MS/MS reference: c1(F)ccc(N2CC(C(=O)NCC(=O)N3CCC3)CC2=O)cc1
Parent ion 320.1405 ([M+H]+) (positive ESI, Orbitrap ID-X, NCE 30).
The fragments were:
s > 30 %: 58.0651 [C3H8N+]
m 5–30 %: 115.0864 [C5H11N2O+]	124.0555 [C7H7FN+]	197.0919 [C9H13N2O3+]	235.0874 [C12H12FN2O2+]
w ≤ 5 %: 98.0599 [C5H8NO+]	112.0392 [C5H6NO2+]	140.0340 [C6H6NO3+]	178.0660 [C10H9FNO+]
